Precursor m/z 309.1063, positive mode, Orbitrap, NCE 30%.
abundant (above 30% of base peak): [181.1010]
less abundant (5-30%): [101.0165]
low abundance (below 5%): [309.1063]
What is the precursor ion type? [M+H]+
Which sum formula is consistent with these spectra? C18H16N2OS
What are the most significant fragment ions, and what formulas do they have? 181.1010 C14H13+; 101.0165 C3H5N2S+
functional_groups: amide; benzene ring; thiazole
Structure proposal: CC(C(=O)Nc1nccs1)(c1ccccc1)c1ccccc1
